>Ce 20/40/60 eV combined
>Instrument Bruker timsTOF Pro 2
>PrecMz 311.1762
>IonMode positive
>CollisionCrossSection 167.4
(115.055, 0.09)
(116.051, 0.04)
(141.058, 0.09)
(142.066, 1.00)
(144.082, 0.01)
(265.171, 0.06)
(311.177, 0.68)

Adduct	[M+H]+
Candidate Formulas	C10H24FN6O2P (+2.2 ppm), C19H22N2O2 (+2.6 ppm), C9H20F2N8O2 (+3.9 ppm), C14H23ClN6 (+5.3 ppm), C16H26N2O2S (-8.3 ppm); 25 CHNOPSFCl formulas within 10 ppm
Formula	C19H22N2O2
Neutral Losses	CH2O2 (formic acid (or H2O + CO)) to 265.171
Smiles	O=C(O)C1CC2CCCCC2N1Cc1cccc2cccnc12
